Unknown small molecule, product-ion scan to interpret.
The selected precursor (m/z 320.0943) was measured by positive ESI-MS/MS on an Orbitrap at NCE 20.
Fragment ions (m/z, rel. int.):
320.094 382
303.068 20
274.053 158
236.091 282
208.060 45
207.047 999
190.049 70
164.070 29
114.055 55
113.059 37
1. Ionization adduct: [M+H]+
2. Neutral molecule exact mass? 319.0878
3. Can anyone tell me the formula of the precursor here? C16H18NO4S+
4. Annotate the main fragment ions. 274.053 C14H12NO3S+; 236.091 C12H14NO4+; 207.047 C11H11O2S+
5. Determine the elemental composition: C16H17NO4S
6. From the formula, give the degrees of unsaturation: 9
7. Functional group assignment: ester, ketone, thiophene
8. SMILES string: CCOC(=O)C1=C(N)OC2=C(C(=O)CCC2)C1c1cccs1
